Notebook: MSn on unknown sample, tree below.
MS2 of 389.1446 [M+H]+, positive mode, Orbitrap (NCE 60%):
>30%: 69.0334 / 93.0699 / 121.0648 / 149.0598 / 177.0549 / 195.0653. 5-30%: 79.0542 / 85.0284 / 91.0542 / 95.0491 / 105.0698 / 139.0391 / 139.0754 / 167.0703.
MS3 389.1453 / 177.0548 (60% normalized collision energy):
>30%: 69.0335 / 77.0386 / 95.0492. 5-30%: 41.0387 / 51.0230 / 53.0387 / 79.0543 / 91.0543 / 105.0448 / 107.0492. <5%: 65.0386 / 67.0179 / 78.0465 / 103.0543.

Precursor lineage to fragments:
C17H25O10+, minus C7H16O7 gives C10H9O3+
Provide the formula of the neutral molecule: C17H24O10
Assigned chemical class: Terpene glycosides
Natural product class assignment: Terpenoids / Monoterpenoids
Translate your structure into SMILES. COC(=O)C1=COC(OC2OC(CO)C(O)C(O)C2O)C2C(C)CC(=O)C12
What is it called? Verbenalin
Most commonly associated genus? Verbena
